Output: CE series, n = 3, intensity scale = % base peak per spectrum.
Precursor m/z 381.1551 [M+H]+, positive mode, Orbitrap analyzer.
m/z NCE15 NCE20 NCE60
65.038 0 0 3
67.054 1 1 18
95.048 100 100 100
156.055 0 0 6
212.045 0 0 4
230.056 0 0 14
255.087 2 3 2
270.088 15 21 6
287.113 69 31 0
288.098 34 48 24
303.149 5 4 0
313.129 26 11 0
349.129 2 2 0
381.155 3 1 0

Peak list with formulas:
313.129 C16H17N4O3+, 287.113 C14H15N4O3+, 270.088 C14H12N3O3+, 67.054 C5H7+
Which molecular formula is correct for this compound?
C20H20N4O4
Name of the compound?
N-[1-(FURAN-2-YL)ETHYL]-5-(2-METHOXYETHYL)-4-OXO-4H,5H-PYRAZOLO[1,5-A]QUINOXALINE-2-CARBOXAMIDE
Annotation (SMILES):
COCCn1c(=O)c2cc(C(=O)NC(C)c3ccco3)nn2c2ccccc21
